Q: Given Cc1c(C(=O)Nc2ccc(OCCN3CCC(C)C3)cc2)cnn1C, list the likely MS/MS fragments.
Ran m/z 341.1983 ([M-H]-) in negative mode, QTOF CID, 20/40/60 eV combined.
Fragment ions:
strong (>30%): 228.0780 229.0857 341.1983
medium (5-30%): 134.0241 185.0723 213.0552 214.0625
weak (<5%): 106.0292
